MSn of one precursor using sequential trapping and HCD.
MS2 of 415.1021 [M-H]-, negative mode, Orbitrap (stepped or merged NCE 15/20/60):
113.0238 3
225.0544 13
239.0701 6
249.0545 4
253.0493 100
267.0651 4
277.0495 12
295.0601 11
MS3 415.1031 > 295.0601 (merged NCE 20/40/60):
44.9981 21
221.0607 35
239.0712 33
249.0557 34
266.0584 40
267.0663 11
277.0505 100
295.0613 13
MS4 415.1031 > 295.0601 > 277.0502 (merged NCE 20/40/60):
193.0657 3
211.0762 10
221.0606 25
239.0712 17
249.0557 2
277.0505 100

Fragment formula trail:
C21H19O9- -(C4H8O4)-> C17H11O5- -(H2O)-> C17H9O4-
{"formula": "C21H20O9", "name": "Chrysophanol-8-O-beta-D-glucopyranoside", "smiles": "Cc1cc(O)c2c(c1)C(=O)c1cccc(OC3OC(CO)C(O)C(O)C3O)c1C2=O"}
